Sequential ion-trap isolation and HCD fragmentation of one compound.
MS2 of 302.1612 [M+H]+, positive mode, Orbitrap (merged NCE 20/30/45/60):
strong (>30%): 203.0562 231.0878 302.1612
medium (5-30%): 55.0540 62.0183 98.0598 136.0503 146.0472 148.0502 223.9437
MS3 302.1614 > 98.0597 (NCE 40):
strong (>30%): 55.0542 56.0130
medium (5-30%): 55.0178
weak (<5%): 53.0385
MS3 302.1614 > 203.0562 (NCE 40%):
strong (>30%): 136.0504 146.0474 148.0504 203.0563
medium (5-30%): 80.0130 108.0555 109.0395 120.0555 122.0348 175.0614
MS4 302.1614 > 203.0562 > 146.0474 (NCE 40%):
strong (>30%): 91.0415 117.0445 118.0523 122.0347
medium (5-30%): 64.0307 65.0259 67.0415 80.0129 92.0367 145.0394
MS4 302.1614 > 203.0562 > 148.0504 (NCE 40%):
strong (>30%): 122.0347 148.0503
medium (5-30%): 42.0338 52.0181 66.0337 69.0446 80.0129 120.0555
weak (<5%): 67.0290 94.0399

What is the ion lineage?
C15H20N5O2+ -(C10H12N4O)-> C5H8NO+
C15H20N5O2+ -(C6H13N)-> C9H7N4O2+ -(CHN2O)-> C8H6N2O+
C15H20N5O2+ -(C6H13N)-> C9H7N4O2+ -(C2HNO)-> C7H6N3O+
Q: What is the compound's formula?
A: C15H19N5O2
Q: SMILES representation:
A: CCOc1ccc(-n2ncc(C(=O)N3CCCC3)c2C)nn1
